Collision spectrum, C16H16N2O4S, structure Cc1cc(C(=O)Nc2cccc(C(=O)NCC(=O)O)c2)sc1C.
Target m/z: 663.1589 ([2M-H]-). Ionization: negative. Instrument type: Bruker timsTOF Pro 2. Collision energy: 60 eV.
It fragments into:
strong (>30%): 175.051
medium (5-30%): 230.065 149.071 118.030 111.027
weak (<5%): 253.098 219.041 147.056 92.051
